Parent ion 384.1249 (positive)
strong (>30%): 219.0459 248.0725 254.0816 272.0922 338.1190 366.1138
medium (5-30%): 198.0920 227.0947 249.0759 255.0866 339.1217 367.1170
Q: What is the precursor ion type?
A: [M+H]+
Q: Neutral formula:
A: C21H18FNO5
Q: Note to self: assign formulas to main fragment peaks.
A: 366.1138 C21H17FNO4+, 338.1190 C20H17FNO3+, 272.0922 C15H14NO4+, 254.0816 C15H12NO3+, 248.0725 C13H11FNO3+, 219.0459 C12H8FO3+
Q: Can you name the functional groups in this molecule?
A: carboxylic acid; amide; benzene ring; furan; aryl fluoride
Q: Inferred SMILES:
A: c1cccc(C(CNC(=O)c2ccc(COc3ccc(F)cc3)o2)C(=O)O)c1
Q: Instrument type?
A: Bruker timsTOF Pro 2
Q: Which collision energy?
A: 20 eV
Q: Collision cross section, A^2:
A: 183.9
